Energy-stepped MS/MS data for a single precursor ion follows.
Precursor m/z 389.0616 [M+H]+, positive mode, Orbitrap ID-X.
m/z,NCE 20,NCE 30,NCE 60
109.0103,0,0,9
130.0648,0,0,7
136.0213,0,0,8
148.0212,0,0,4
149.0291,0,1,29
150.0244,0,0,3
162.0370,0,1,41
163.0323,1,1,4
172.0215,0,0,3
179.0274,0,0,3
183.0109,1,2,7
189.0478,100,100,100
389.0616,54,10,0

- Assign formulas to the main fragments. 189.0478 C10H9N2S+, 162.0370 C9H8NS+
- Molecular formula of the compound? C18H16N2O4S2
- Can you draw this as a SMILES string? C1(OC(=O)c2cccc(S(C)(=O)=O)c2)CN(c2nc3ccccc3s2)C1
